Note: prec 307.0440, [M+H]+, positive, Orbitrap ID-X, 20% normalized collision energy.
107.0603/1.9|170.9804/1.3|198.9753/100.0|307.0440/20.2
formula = C14H15BrN2O
fragments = 198.9753 C8H8BrO+
groups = methoxy, secondary amine, benzene ring, pyridine, aryl bromide
smiles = C(NCc1ccccn1)c1cc(Br)ccc1OC
name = 1-(5-bromo-2-methoxyphenyl)-N-(pyridin-2-ylmethyl)methanamine
